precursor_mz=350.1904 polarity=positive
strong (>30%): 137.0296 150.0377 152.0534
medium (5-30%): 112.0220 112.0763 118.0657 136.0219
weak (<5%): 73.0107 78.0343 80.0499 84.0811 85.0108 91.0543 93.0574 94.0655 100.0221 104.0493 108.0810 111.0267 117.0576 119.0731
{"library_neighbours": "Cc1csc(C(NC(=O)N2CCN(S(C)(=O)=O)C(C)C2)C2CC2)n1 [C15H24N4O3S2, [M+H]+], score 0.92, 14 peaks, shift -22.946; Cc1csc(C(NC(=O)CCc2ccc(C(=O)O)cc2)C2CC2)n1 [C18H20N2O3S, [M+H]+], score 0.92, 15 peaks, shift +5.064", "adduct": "[M+H]+", "candidate_formulas": "C18H27N3O2S (+2.1 ppm), C13H28ClN7S (+4.5 ppm), C11H24FN9OS (+6.5 ppm), C15H29Cl2N5 (+8.9 ppm); 39 CHNOPSFCl formulas within 10 ppm", "formula": "C18H27N3O2S", "fragments": "152.0534 C8H10NS+; 150.0377 C8H8NS+; 137.0296 C7H7NS+; 136.0219 C7H6NS+; 118.0657 C8H8N+; 112.0763 C6H10NO+; 112.0220 C5H6NS+; 84.0811 C5H10N+", "diagnostic_ions": "84.0811 = tetrahydropyridinium (piperidine type)", "smiles": "Cc1csc(C(NC(=O)C2CCN(C(=O)C(C)C)CC2)C2CC2)n1", "instrument": "Bruker timsTOF Pro 2", "collision_energy": "60 eV", "ccs": "178.9"}
